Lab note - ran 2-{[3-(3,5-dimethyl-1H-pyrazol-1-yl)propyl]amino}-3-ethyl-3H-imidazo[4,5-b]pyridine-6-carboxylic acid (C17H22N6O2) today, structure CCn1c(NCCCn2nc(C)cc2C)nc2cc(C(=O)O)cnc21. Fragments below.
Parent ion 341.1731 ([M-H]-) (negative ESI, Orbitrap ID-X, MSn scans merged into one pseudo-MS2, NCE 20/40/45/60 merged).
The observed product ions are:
65.0143, 25 | 95.0612, 100 <C5H7N2-> | 105.0331, 2 | 106.0409, 5 | 118.0409, 10 <C6H4N3-> | 132.0439, 28 <C6H4N4->
133.0516, 43 <C6H5N4-> | 143.0360, 15 <C7H3N4-> | 145.0516, 31 <C7H5N4-> | 173.0828, 50 <C9H9N4-> | 176.0335, 2 <C7H4N4O2-> | 177.0412, 7 <C7H5N4O2->
189.0412, 4 <C8H5N4O2-> | 201.1137, 2 <C11H13N4-> | 217.0723, 25 <C10H9N4O2-> | 269.1510, 6 <C14H17N6-> | 297.1821, 3 <C16H21N6-> | 313.1407, 21 <C15H17N6O2->
341.1718, 79 <C17H21N6O2->
